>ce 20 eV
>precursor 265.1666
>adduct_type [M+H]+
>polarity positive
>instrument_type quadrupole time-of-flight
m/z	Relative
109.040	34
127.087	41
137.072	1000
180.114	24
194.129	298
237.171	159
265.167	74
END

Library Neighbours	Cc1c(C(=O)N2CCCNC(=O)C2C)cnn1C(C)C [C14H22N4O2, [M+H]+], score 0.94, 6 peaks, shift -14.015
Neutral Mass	264.1586
Formula	C13H20N4O2
Fragments	237.171 C12H21N4O+, 194.129 C10H16N3O+, 137.072 C7H9N2O+
Smiles	N1CCCN(C(=O)c2cn(CC)nc2C)C(C)C1=O
